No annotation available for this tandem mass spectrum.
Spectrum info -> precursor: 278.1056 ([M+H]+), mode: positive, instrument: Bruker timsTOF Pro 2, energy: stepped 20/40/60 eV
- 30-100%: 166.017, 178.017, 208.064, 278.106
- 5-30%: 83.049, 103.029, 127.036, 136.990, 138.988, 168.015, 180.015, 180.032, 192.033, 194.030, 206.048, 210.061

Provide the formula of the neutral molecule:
C14H16ClN3O
Can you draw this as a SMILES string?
n1cc(C#N)cc(Cl)c1N(CC1CCOC1)C1CC1
